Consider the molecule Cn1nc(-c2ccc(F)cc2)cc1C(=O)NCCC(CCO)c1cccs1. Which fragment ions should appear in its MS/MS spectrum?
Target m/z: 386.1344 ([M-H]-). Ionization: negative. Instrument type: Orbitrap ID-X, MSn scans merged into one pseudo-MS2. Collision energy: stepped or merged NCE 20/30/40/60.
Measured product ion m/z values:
| peak | m/z | relative abundance | Annotation |
| :--- | :--- | :--- | :--- |
| 1 | 386.1334 | 1000 | C20H21FN3O2S- |
| 2 | 210.0586 | 384 | C10H12NO2S- |
| 3 | 175.0668 | 247 |  |
| 4 | 120.0252 | 83 |  |
| 5 | 100.0193 | 153 |  |
| 6 | 54.0346 | 421 | C3H4N- |
| 7 | 50.0035 | 72 | C3N- |
| 8 | 41.9981 | 736 | CNO- |
